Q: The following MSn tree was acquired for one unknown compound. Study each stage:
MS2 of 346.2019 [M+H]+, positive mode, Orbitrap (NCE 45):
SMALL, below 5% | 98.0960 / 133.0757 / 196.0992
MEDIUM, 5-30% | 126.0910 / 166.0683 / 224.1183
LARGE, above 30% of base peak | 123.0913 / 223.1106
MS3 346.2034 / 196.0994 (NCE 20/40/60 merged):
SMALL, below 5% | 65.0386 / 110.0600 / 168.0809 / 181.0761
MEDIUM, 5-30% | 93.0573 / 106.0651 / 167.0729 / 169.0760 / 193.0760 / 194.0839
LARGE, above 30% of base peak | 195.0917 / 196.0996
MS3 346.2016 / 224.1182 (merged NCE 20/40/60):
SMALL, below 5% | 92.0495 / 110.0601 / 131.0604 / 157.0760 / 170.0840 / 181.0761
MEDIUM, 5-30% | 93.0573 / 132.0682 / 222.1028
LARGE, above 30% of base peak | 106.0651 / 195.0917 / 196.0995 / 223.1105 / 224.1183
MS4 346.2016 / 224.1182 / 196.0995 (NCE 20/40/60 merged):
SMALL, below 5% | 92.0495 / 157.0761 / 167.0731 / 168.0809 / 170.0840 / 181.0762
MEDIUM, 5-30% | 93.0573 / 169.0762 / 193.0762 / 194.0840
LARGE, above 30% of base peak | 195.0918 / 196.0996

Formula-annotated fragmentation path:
C21H24N5+, minus C8H12N3 gives C13H12N2+
C21H24N5+, minus C7H10N2 gives C14H14N3+, minus CH2N gives C13H12N2+
What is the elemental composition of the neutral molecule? C21H23N5. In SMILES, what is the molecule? n1c(C(C)Nc2ccc(-c3cn4cccc(C)c4n3)cc2)cc(C)n1C.
